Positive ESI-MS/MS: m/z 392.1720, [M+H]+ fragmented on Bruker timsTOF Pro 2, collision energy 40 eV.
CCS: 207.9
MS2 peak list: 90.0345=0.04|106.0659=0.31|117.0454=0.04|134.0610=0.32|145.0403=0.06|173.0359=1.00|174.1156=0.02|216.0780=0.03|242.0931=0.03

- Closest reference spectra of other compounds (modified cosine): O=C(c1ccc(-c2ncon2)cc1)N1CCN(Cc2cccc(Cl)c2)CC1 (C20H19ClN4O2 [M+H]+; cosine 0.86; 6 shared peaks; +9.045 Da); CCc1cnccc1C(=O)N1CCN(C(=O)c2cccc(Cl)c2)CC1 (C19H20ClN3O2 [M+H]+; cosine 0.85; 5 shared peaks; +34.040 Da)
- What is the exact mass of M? 391.1644
- Composition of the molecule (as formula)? C21H21N5O3
- Loss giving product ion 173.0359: C12H17N3O
- Sum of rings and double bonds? 14
- Assigned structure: NC(=O)c1ccc(CN2CCN(C(=O)c3ccc(-c4ncon4)cc3)CC2)cc1
